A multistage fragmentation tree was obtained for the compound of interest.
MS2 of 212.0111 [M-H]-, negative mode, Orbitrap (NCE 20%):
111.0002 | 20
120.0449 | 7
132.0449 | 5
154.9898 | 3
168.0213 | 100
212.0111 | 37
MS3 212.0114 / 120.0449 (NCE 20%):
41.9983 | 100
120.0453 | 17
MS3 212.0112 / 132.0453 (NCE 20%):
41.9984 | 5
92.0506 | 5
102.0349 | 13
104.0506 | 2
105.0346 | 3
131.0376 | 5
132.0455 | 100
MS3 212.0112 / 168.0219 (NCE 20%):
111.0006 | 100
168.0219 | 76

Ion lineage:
C9H7ClNO3-, minus C2HClO2 gives C7H6NO-
C9H7ClNO3-, minus CHClO2 gives C8H6NO-
C9H7ClNO3-, minus CO2 gives C8H7ClNO-
{"formula": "C9H8ClNO3", "smiles": "O=C(O)CNC(=O)c1ccc(Cl)cc1"}
